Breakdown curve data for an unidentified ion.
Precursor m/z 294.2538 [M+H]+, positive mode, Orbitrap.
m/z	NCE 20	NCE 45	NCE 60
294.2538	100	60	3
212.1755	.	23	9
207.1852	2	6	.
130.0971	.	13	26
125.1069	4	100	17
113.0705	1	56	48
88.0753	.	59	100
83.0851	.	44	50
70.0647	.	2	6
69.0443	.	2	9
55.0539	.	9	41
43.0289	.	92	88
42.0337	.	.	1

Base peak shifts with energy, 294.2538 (C17H32N3O+) first, then 88.0753 (C4H10NO+) at the top of the ramp.
fragments	212.1755 C11H22N3O+; 130.0971 C5H12N3O+; 125.1069 C7H13N2+; 113.0705 C5H9N2O+; 88.0753 C4H10NO+; 83.0851 C6H11+; 55.0539 C4H7+
formula	C17H31N3O
smiles	C1CCCCC1NC(=NC1CCCCC1)N1CCOCC1
